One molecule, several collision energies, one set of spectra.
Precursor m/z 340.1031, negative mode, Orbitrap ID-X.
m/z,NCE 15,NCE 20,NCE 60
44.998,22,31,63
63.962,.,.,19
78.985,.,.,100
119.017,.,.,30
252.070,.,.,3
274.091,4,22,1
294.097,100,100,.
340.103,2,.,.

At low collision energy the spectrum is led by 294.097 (C12H18F2NO3S-); at high energy, 78.985 (CH3O2S-) takes over.
What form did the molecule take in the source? [M+HCOO]-. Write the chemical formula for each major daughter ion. 294.097 C12H18F2NO3S-; 274.091 C12H17FNO3S-; 119.017 C4H7O2S-; 78.985 CH3O2S-; 63.962 O2S-. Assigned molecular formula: C12H19F2NO3S. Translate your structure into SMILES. CS(=O)(=O)C1(CNC(=O)C2CCCC(F)(F)C2)CC1.
